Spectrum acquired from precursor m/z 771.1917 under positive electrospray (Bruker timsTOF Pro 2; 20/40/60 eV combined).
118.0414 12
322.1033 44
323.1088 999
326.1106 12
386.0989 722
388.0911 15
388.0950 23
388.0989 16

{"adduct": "[2M+H]+", "neutral_mass": "385.0919", "formula": "C19H19N3O2S2", "smiles": "Cc1cc(C)ccc1-c1nnc(NC(=O)c2cccc(CS(C)=O)c2)s1"}
